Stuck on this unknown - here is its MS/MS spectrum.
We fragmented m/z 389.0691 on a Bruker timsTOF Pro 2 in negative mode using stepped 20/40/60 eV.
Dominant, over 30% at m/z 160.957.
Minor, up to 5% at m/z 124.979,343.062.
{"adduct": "[M+HCOO]-", "formula": "C15H18Cl2N2O3", "smiles": "O=C(CCOc1cc(Cl)ccc1Cl)NCC1CCCC(=O)N1"}
